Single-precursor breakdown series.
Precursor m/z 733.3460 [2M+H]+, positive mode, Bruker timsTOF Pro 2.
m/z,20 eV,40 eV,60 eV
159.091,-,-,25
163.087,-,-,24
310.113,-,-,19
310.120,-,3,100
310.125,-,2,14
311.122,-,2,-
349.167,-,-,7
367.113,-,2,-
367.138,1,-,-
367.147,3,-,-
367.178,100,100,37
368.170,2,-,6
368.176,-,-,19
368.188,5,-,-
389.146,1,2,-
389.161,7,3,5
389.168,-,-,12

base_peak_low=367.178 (C20H23N4O3+); base_peak_high=310.120 (C17H16N3O3+)
FRAGMENTS	367.178 C20H23N4O3+; 310.120 C17H16N3O3+; 163.087 C9H11N2O+; 159.091 C10H11N2+
FORMULA	C20H22N4O3
SMILES	c1cnc(C(=O)Nc2cccc(C(=O)NC3CC3)c2)cc1N1CCOCC1
